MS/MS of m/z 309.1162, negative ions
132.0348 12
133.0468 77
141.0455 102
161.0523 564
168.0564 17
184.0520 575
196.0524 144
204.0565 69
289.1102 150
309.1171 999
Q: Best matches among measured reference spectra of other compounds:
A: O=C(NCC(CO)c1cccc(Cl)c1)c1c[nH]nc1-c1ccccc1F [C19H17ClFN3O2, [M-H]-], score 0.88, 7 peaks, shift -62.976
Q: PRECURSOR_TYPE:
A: [M-H]-
Q: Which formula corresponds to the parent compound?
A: C17H15FN4O
Q: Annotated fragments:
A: 289.1102 C17H13N4O-, 184.0520 C10H6N3O-, 161.0523 C9H6FN2-
Q: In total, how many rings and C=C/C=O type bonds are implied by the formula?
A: 12
Q: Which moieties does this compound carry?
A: amide; benzene ring; pyridine; pyrazole; aryl fluoride
Q: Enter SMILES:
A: c1(CCNC(=O)c2c[nH]nc2-c2ccccc2F)cccnc1
Q: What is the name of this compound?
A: 3-(2-fluorophenyl)-N-[2-(pyridin-3-yl)ethyl]-1H-pyrazole-4-carboxamide
Q: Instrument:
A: Bruker timsTOF Pro 2
Q: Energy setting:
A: 20/40/60 eV combined
Q: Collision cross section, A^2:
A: 174.4
